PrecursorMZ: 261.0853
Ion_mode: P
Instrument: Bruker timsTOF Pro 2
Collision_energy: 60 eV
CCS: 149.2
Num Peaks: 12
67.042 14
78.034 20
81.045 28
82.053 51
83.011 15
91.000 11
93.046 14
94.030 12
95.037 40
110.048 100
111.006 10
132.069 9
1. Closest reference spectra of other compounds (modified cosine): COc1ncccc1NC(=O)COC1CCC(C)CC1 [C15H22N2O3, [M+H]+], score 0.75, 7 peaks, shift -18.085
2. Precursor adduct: [M+H]+
3. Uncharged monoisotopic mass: 260.0773
4. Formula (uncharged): C11H11F3N2O2
5. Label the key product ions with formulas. 83.011 C2H2F3+; 82.053 C4H6N2+; 81.045 C4H5N2+; 78.034 C5H4N+; 67.042 C4H5N+
6. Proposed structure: n1cccc2c1OC(C)CN2C(=O)CC(F)(F)F
7. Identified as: 3,3,3-trifluoro-1-{3-methyl-1H,2H,3H-pyrido[2,3-b][1,4]oxazin-1-yl}propan-1-one
